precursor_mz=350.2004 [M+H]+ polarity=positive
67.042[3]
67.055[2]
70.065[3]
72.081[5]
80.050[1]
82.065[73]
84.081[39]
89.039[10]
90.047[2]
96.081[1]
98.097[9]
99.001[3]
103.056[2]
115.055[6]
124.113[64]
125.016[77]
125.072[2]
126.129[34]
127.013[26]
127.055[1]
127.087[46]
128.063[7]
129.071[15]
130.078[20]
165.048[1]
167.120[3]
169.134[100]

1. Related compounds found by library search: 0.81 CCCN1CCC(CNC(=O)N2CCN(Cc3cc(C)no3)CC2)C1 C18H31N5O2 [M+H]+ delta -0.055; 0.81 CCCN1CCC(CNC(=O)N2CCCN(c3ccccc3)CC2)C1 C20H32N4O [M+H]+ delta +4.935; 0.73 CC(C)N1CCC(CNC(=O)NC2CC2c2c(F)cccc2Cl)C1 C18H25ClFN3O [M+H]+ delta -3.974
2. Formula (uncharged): C19H28ClN3O
3. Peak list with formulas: 169.134 C9H17N2O+, 125.016 C7H6Cl+, 82.065 C5H8N+
4. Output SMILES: CCCN1CCC(CNC(=O)N2CC(Cc3ccccc3Cl)C2)C1
5. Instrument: Bruker timsTOF Pro 2
6. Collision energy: 60 eV
7. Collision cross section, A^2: 187.2
